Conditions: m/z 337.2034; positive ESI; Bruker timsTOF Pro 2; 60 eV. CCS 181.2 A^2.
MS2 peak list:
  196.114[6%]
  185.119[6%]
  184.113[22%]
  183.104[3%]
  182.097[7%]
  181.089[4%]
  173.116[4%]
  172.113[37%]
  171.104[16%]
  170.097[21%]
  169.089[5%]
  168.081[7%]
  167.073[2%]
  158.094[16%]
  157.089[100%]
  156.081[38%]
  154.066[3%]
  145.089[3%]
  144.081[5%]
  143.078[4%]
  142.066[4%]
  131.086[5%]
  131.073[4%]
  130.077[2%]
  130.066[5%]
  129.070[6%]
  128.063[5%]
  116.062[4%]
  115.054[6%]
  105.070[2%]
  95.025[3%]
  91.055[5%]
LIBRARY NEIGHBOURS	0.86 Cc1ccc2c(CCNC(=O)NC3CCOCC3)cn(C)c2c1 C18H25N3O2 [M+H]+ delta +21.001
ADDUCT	[M+H]+
NEUTRAL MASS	336.1950
FORMULA	C20H24N4O
PRECURSOR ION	C20H25N4O+
GROUPS	amide; benzene ring; indole; pyrazole
SMILES	Cc1ccc2c(CCNC(=O)c3ccnn3C3CCC3)cn(C)c2c1
